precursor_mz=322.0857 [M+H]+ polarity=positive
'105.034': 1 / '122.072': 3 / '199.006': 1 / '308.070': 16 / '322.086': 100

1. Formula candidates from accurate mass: C8H14F3N3O7 (+0.1 ppm), C14H15N3O4S (+0.3 ppm), C11H19ClF3NO2S (+2.2 ppm), C11H16FN3O5S (-3.3 ppm), C15H16FN3S2 (+4.5 ppm); 40 CHNOPSFCl formulas within 5 ppm
2. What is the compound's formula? C14H15N3O4S
3. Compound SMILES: COC(=O)c1ccc(S(=O)(=O)N2CCn3nccc3C2)cc1
4. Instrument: Orbitrap ID-X
5. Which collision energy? NCE 20%
